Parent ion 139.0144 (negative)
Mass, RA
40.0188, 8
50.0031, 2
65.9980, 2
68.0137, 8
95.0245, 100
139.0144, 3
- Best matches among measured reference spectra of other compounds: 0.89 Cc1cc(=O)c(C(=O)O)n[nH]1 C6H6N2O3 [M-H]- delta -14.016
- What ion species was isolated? [M-H]-
- Calculate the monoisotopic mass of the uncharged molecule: 140.0222
- What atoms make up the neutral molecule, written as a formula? C5H4N2O3
- Best-matching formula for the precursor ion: C5H3N2O3-
- MS2 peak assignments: 95.0245 C4H3N2O-
- SMILES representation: O=C(O)c1n[nH]ccc1=O
- MS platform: Orbitrap ID-X
- CE: NCE 20%
